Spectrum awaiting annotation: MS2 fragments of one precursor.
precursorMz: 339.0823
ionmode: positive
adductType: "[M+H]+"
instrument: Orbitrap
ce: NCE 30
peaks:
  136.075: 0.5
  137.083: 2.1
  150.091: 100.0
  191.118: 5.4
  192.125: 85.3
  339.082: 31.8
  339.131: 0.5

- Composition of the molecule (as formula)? C15H18N2O3S2
- Tentative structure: COc1ccccc1N1CCN(S(=O)(=O)c2cccs2)CC1
